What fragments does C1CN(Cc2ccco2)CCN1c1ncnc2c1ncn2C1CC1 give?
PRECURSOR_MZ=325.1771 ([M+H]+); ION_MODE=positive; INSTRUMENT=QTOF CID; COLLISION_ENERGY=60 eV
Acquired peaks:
tall | 81.034
medium | 136.062,145.051,148.062,162.079,174.080,176.094,188.093,189.101,202.110
CCS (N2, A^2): 181.4
